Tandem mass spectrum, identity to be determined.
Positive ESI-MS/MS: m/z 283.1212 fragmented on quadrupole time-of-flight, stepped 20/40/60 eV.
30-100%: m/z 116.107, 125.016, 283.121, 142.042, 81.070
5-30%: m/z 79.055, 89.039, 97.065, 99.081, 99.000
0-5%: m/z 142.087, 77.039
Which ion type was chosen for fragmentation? [M+H]+. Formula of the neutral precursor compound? C14H19ClN2O2. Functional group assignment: urea, benzene ring, aryl chloride. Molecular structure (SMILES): N(CC1CCCOC1)C(=O)NCc1cccc(Cl)c1.
